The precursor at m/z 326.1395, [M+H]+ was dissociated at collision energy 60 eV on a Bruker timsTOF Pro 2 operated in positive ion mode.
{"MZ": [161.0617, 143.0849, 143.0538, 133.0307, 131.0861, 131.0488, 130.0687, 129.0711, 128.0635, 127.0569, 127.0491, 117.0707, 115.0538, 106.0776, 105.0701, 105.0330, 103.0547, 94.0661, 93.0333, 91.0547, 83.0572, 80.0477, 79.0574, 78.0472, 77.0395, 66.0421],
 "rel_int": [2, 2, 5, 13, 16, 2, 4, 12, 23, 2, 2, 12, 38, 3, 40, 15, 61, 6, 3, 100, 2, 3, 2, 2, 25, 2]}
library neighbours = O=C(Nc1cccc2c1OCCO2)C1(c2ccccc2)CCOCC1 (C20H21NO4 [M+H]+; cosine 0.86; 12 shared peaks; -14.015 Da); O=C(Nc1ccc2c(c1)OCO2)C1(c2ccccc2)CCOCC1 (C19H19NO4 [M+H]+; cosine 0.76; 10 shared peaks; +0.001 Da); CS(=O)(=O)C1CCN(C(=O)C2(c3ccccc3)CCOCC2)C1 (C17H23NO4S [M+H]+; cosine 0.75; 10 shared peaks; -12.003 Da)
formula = C19H19NO4
fragments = 131.0861 C10H11+; 128.0635 C10H8+; 115.0538 C9H7+; 105.0701 C8H9+; 105.0330 C7H5O+; 103.0547 C8H7+; 91.0547 C7H7+; 77.0395 C6H5+
smiles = O=C(O)c1cccc(NC(=O)C2(c3ccccc3)CCOCC2)c1
